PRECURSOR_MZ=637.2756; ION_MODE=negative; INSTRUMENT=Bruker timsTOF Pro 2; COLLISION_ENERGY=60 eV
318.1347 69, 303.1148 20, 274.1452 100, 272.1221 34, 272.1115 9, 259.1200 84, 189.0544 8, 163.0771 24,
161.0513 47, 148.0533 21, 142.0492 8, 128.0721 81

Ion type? [2M-H]-. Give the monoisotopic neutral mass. 319.1420. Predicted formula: C17H21NO5. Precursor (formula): C34H41N2O10-. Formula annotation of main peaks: 318.1347 C17H20NO5-, 274.1452 C16H20NO3-, 163.0771 C10H11O2-, 148.0533 C9H8O2-, 128.0721 C6H10NO2-. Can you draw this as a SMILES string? c1cc(OC)cc2c1OCC(C(=O)N1CCCC(C(=O)O)C1)C2. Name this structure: 1-(6-methoxy-3,4-dihydro-2H-1-benzopyran-3-carbonyl)piperidine-3-carboxylic acid.
